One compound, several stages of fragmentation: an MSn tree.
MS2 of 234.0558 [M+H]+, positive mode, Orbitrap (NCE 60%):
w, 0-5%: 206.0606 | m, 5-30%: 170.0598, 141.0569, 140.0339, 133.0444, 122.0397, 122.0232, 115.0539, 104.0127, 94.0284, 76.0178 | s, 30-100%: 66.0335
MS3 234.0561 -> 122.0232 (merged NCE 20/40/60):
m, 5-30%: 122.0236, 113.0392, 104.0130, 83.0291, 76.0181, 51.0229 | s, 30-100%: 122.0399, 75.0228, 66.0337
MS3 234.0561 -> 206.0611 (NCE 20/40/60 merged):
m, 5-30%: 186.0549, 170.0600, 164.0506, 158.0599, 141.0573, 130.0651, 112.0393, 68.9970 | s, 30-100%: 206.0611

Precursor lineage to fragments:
C12H9FNO3+ -(C6H5FO)-> C6H4NO2+
C12H9FNO3+ -(CO)-> C11H9FNO2+
{"formula": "C12H8FNO3", "smiles": "O=C(O)c1ccnc(Oc2ccccc2F)c1"}
